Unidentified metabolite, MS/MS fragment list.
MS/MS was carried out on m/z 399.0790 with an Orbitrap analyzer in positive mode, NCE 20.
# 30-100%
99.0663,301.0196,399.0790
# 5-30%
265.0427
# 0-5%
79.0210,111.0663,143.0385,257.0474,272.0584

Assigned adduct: [M+H]+. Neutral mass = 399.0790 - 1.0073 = 398.0717 Da.
formula_candidates=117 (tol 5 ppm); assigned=C18H15ClN6OS; error=+0.2 ppm; rdbe=14
Given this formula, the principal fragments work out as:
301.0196 C15H10ClN2OS+, loss of C3H6N4
265.0427 C15H9N2OS+, loss of C3H7ClN4
99.0663 C3H7N4+, loss of C15H9ClN2OS
Assign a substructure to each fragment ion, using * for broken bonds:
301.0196 *SCc1nc2ccccc2c(=O)n1-c1ccccc1Cl
265.0427 *SCc1nc2ccccc2c(=O)n1-c1ccccc1*
99.0663 *c1nnc(C)n1N
Confirmed: Cc1nnc(SCc2nc3ccccc3c(=O)n2-c2ccccc2Cl)n1N (C18H15ClN6OS).
